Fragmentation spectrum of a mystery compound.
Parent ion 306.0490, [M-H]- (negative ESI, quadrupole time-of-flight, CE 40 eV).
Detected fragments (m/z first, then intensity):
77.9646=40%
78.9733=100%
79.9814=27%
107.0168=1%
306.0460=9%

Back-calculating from [M-H]-, 306.0490 + 1.0073 yields a neutral mass of 307.0563 Da.
Mass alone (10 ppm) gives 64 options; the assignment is C11H15ClFN3O2S, error +1.7 ppm, RDBE 5.
Observed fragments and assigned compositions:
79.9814 H2NO2S-, loss of C11H12ClFN2
78.9733 HNO2S-, loss of C11H13ClFN2
77.9646 NO2S-, loss of C11H14ClFN2
Assign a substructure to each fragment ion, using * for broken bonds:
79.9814 *S(N)(=O)=O
78.9733 *S(N)(=O)=O
77.9646 *S(N)(=O)=O
What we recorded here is 4-[(2-chloro-4-fluorophenyl)methyl]piperazine-1-sulfonamide, with formula C11H15ClFN3O2S and SMILES NS(=O)(=O)N1CCN(Cc2ccc(F)cc2Cl)CC1.
